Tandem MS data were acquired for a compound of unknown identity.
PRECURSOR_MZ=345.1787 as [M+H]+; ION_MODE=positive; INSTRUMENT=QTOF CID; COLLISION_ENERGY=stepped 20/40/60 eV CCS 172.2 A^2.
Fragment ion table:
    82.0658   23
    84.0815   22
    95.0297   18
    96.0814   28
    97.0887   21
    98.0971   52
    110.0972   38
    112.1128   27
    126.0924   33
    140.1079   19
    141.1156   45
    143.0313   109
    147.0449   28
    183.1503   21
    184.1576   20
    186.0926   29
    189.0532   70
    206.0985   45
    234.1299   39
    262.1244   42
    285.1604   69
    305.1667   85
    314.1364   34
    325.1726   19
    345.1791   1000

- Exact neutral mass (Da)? 344.1712
- Precursor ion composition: C17H24F3N2O2+
- Major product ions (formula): 314.1364 C16H19F3NO2+; 305.1667 C17H22FN2O2+; 285.1604 C17H21N2O2+; 262.1244 C15H17FNO2+; 189.0532 C9H8F3O+; 141.1156 C8H15NO+; 110.0972 C7H12N+; 98.0971 C6H12N+
- Which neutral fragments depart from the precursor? CH5N (methylamine) to 314.1364
- what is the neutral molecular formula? C17H23F3N2O2
- Unsaturation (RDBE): 6
- Present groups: amide; secondary amine; benzene ring; piperidine; trifluoromethyl
- SMILES: C(F)(F)(F)c1ccccc1OC(C)C(=O)N1CCCC(CNC)C1
- Compound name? 1-{3-[(methylamino)methyl]piperidin-1-yl}-2-[2-(trifluoromethyl)phenoxy]propan-1-one
